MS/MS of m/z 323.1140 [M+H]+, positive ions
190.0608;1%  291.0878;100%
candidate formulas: C17H14N4O3 (+0.4 ppm), C9H16ClFN8O2 (-0.5 ppm), C14H15FN4O4 (-3.1 ppm), C13H23Cl2F3O (-3.4 ppm), C14H21ClF2N2S (-4.6 ppm); 31 CHNOPSFCl formulas within 5 ppm
formula: C17H14N4O3
precursor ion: C17H15N4O3+
neutral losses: CH4O (methanol) to 291.0878
groups: ester; amide; methoxy; benzene ring
smiles: COC(=O)c1ccccc1NC(=O)c1ncn(-c2ccccc2)n1
instrument: Orbitrap ID-X
collision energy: NCE 20
